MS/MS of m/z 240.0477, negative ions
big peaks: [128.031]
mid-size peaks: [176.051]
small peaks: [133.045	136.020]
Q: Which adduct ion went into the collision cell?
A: [M-H]-
Q: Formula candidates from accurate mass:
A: C11H9F2NO3 (-0.3 ppm), C9H11F4NS (+0.6 ppm), C14H11NOS (-4.8 ppm); 10 CHNOPSFCl formulas within 5 ppm
Q: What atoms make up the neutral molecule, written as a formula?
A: C11H9F2NO3
Q: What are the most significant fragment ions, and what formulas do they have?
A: 176.051 C10H7FNO-, 128.031 C6H4F2N-
Q: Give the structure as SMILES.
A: O=C(O)C1(C(=O)Nc2c(F)cccc2F)CC1
Q: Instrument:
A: Orbitrap ID-X
Q: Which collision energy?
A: NCE 30%
